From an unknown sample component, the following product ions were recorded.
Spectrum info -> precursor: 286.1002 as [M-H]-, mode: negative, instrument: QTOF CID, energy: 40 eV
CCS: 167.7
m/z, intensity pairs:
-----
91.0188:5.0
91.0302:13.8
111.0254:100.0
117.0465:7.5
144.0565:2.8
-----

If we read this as [M-H]-, the neutral should be 286.1002 + 1.0073 = 287.1075 Da.
Only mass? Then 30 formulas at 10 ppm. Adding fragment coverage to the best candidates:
C16H18NO2P -0.1 ppm, 100%
C15H14FN3O2 +1.6 ppm, 100%
C18H13N3O +5.6 ppm, 100%
Candidates C15H14FN3O2 and C18H13N3O explain the spectrum equally; C15H14FN3O2 is correct (+1.6 ppm, RDBE 10).
Annotated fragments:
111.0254 C6H4FO-, loss of C9H9N3O
91.0302 C5H3N2-, loss of C10H10FNO2
91.0188 C6H3O-, loss of C9H10FN3O
Solution: 6-{[3-(4-fluorophenoxy)-2-hydroxypropyl]amino}pyridine-3-carbonitrile (C15H14FN3O2), SMILES N#Cc1ccc(NCC(O)COc2ccc(F)cc2)nc1.
